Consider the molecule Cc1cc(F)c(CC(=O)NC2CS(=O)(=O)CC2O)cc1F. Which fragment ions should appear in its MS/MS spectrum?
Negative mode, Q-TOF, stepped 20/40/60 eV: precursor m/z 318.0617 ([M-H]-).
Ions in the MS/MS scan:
high [30-100%] at m/z 141.052 [C8H7F2-],78.986 [CH3O2S-],238.068 [C12H10F2NO2-].
mid [5-30%] at m/z 318.059 [C13H14F2NO4S-],63.962 [O2S-],101.039 [C8H5-].
low [0-5%] at m/z 121.047,190.068,174.074.
